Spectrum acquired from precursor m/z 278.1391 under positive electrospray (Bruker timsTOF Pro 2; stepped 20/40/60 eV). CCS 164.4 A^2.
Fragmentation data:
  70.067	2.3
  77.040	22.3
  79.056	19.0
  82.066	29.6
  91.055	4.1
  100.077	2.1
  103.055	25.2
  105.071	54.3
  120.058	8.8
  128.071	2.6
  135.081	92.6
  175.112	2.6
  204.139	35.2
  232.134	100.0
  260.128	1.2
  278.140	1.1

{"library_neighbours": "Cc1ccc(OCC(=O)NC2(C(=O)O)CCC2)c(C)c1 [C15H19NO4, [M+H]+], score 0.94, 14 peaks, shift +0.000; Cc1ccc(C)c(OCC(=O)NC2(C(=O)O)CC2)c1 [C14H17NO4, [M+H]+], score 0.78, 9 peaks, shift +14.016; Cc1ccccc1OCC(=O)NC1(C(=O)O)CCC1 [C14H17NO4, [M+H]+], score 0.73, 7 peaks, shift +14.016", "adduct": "[M+H]+", "neutral_mass": "277.1314", "candidate_formulas": "C8H19N7O2S (-1.0 ppm), C15H19NO4 (+1.5 ppm), C13H21F2NOS (+2.3 ppm), C8H16FN7O3 (+7.1 ppm); 15 CHNOPSFCl formulas within 10 ppm", "formula": "C15H19NO4", "neutral_losses": "CH2O2 (formic acid (or H2O + CO)) to 232.134", "smiles": "CCc1ccccc1OCC(=O)NC1(C(=O)O)CCC1"}
